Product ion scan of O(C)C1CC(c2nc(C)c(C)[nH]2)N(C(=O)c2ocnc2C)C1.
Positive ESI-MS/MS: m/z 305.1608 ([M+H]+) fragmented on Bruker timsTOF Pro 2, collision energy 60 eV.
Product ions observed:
S [30-100%]: m/z 82.0292 [C4H4NO+], 132.0683 [C8H8N2+], 147.0920 [C9H11N2+]
M [5-30%]: m/z 78.0343 [C5H4N+], 110.0242 [C5H4NO2+], 123.0921 [C7H11N2+], 131.0605 [C8H7N2+], 145.0764 [C9H9N2+], 146.0840 [C9H10N2+], 151.0872 [C8H11N2O+]
W [0-5%]: m/z 70.0656 [C4H8N+], 80.0501 [C5H6N+], 95.0606 [C5H7N2+], 97.0768 [C5H9N2+], 106.0650 [C7H8N+], 123.0560 [C6H7N2O+], 134.0837 [C8H10N2+], 135.0918 [C8H11N2+]
